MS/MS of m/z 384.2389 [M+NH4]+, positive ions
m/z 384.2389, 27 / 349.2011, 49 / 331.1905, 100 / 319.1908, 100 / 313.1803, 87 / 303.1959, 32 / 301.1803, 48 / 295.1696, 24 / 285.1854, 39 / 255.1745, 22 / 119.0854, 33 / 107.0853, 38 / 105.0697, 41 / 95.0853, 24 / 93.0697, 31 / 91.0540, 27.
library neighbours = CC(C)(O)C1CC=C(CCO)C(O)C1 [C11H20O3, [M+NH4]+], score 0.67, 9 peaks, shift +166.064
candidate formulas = C21H34OS2 (-0.1 ppm), C20H30O6 (+2.3 ppm), C18H32F2O3S (+2.9 ppm), C18H27FN4O3 (-4.5 ppm); 21 CHNOPSFCl formulas within 5 ppm
formula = C20H30O6
fragments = 349.2011 C20H29O5+; 331.1905 C20H27O4+; 319.1908 C19H27O4+; 313.1803 C20H25O3+; 301.1803 C19H25O3+; 285.1854 C19H25O2+; 107.0853 C8H11+; 105.0697 C8H9+
class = Furanones
groups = lactone, alcohol, epoxide
smiles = CC1CCC2(C)C(CC(O)C(O)C23CO3)C1(C)CCC1=CC(O)OC1=O
name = challenge-230
instrument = Orbitrap ID-X
collision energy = stepped or merged NCE 15/20/60
